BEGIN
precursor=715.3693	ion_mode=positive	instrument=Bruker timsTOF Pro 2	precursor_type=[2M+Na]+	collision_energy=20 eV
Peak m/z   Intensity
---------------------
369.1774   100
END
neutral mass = 346.1893
formula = C19H26N2O4
